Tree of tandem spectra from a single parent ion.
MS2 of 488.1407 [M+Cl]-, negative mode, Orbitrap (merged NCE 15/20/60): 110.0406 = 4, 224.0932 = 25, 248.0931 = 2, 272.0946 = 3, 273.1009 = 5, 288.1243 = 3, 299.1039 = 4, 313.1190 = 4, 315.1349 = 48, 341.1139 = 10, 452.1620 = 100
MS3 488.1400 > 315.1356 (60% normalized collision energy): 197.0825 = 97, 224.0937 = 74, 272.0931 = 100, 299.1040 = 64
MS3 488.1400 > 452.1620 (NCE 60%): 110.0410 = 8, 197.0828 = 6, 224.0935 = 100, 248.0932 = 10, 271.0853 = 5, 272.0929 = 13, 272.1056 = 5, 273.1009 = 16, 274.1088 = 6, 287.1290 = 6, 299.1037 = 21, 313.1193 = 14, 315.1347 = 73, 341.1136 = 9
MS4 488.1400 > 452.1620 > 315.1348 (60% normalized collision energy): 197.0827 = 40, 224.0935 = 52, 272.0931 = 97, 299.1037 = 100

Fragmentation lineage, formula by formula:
C25H20ClFN7O- -(C7H5ClFNO)-> C18H15N6-
C25H20ClFN7O- -(ClH)-> C25H19FN7O- -(C7H4FNO)-> C18H15N6-
Formula:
C25H20FN7O
Connectivity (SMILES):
Cn1cc(-c2ccc3c(Nc4cccc(NC(=O)Nc5cccc(F)c5)c4)ncnc3c2)cn1
Name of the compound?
SP-96
